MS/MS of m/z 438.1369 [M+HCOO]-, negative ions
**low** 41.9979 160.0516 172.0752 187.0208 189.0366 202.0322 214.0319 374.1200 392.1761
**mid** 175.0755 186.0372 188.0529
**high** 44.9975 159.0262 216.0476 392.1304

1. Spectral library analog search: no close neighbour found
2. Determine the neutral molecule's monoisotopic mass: 393.1399
3. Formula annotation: C23H23NO3S
4. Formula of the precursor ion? C24H24NO5S-
5. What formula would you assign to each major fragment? 392.1304 C23H22NO3S-; 216.0476 C12H10NOS-; 159.0262 C10H7S-
6. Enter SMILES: COc1ccc2c(c1)CCCC2(O)CNC(=O)c1ccc(-c2ccsc2)cc1
7. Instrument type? Orbitrap ID-X, MSn scans merged into one pseudo-MS2
8. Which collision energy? NCE 15/20/40/60 merged
